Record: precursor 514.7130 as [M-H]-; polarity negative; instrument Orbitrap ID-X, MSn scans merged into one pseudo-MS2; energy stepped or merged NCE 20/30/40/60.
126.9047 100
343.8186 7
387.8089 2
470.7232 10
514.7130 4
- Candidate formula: C7H3I3O3
- Class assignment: Benzenoids > Benzene and substituted derivatives > Benzoic acids and derivatives
- Give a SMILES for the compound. O=C(O)c1c(I)cc(I)c(O)c1I
- Exam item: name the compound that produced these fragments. 3-Hydroxy-2,4,6-triiodobenzoic acid
